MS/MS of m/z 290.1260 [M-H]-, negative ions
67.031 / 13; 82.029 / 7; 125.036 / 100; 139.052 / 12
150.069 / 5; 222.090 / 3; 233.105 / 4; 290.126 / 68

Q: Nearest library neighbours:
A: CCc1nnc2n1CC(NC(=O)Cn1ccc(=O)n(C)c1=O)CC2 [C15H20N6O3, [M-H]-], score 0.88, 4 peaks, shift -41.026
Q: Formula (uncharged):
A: C13H17N5O3
Q: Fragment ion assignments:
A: 150.069 C7H8N3O-, 139.052 C6H7N2O2-, 125.036 C5H5N2O2-, 82.029 C4H4NO-, 67.031 C3H3N2-
Q: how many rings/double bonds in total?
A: 8
Q: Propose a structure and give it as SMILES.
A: CC(Cn1cccn1)NC(=O)Cn1ccc(=O)n(C)c1=O
Q: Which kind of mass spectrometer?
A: Bruker timsTOF Pro 2
Q: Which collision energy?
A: stepped 20/40/60 eV
Q: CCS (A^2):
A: 168.3
